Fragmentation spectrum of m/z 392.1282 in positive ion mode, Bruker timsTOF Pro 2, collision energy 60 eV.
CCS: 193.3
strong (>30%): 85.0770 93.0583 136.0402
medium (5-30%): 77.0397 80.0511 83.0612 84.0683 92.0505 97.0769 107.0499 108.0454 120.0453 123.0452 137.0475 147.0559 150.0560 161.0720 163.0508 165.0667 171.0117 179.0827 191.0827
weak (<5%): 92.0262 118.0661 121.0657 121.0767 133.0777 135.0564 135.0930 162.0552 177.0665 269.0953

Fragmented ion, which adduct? [M+H]+. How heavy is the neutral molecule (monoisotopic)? 391.1202. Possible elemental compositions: C10H21Cl2F2N9O (-1.3 ppm), C18H21N3O5S (+1.9 ppm), C15H19F6NO4 (-2.3 ppm), C12H19F5N5O2P (+3.2 ppm), C13H22ClN7O3S (+4.1 ppm); 133 CHNOPSFCl formulas within 10 ppm. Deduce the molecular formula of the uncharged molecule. C18H21N3O5S. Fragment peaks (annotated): 137.0475 C7H7NO2+, 136.0402 C7H6NO2+, 108.0454 C6H6NO+, 93.0583 C6H7N+, 85.0770 C4H9N2+. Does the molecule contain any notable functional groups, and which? carboxylic acid, methoxy, tertiary amine, sulfonamide, benzene ring, pyridine, piperazine. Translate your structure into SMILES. COc1ccc(S(=O)(=O)N2CCN(Cc3ncccc3C(=O)O)CC2)cc1.
